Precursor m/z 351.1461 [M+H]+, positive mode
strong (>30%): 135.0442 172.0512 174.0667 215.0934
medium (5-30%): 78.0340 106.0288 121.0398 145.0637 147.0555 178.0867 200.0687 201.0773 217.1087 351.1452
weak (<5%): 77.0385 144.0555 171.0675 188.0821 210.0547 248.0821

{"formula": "C19H18N4O3", "precursor_ion": "C19H19N4O3+", "rdbe": "13", "smiles": "CCN(Cc1ccc2c(c1)OCO2)C(=O)c1ccc(-n2cccn2)nc1", "instrument": "Bruker timsTOF Pro 2", "collision_energy": "40 eV", "ccs": "182.2"}
